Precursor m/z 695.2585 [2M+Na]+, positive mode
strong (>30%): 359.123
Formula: C17H16N6O2
Precursor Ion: C34H32N12NaO4+
Instrument: Bruker timsTOF Pro 2
Collision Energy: stepped 20/40/60 eV
Ccs: 249.8
